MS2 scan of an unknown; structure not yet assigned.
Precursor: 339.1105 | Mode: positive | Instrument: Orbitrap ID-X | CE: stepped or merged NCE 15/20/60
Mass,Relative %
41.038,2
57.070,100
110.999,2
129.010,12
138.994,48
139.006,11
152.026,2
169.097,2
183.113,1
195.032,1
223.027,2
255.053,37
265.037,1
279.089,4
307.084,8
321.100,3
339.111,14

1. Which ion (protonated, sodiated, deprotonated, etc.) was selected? [M+H]+
2. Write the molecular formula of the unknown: C16H19ClN2O4
3. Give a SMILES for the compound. COC(=O)C1=NN(C(=O)c2cccc(Cl)c2)C(O)(C(C)(C)C)C1
